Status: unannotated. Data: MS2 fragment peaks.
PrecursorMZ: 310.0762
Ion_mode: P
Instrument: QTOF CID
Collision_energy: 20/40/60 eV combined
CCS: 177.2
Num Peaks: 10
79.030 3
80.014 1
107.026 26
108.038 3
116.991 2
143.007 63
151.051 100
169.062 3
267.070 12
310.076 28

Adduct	[M+H]+
Neutral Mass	309.0680
Precursor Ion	C14H14ClFN3O2+
Fragments	151.051 C7H7N2O2+; 143.007 C7H5ClF+; 108.038 C7H5F+
Formula	C14H13ClFN3O2
Rdbe	9
Smiles	O=C(NCc1ccc(F)c(Cl)c1)c1cn2c(n1)COCC2
